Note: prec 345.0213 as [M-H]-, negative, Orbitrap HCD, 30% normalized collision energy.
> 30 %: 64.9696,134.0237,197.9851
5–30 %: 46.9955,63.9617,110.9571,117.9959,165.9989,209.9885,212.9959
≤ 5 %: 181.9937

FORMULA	C12H14N2O6S2
PRECURSOR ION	C12H13N2O6S2-
RDBE	7
SMILES	CSCCC(NS(=O)(=O)c1ccc2[nH]c(=O)oc2c1)C(=O)O
